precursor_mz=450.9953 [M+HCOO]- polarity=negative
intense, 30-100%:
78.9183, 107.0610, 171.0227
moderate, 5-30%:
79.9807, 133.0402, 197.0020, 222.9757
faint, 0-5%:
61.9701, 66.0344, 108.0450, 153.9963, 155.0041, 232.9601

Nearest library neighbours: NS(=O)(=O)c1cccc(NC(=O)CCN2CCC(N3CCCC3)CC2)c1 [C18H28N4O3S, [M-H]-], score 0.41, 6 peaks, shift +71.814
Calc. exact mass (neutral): 405.9987
Elemental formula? C17H15BrN2O3S
Fragmentation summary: 222.9757 C10H8BrO-; 197.0020 C7H5N2O3S-; 171.0227 C6H7N2O2S-; 155.0041 C6H5NO2S-; 79.9807 H2NO2S-; 78.9183 Br-
Propose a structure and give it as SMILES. NS(=O)(=O)c1cccc(NC(=O)C2C3Cc4c(Br)cccc4C32)c1
Which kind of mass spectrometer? Orbitrap ID-X
Energy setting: NCE 60%
